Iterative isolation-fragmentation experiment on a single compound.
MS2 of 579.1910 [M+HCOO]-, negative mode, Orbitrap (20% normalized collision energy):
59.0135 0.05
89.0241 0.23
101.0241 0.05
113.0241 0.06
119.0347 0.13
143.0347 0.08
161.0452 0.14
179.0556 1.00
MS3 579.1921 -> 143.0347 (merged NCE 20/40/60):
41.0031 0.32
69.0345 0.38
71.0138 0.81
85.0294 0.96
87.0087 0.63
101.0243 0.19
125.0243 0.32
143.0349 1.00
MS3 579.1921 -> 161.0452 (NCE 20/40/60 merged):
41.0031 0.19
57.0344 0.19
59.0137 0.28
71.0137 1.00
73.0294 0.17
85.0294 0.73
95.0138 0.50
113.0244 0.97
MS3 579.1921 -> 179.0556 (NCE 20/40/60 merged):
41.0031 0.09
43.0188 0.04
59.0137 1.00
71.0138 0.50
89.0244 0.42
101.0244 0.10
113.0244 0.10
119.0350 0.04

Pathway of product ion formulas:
C24H35O16- -(C18H28O12)-> C6H7O4-
C24H35O16- -(C18H26O11)-> C6H9O5-
C24H35O16- -(C18H24O10)-> C6H11O6-
Molecular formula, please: C23H34O14. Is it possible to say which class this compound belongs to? Carbohydrates and carbohydrate conjugates. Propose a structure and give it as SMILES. COc1cc(C=CCOC2OC(CO)C(O)C(O)C2O)cc(OC)c1OC1OC(CO)C(O)C(O)C1O. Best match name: Isosyringinoside.
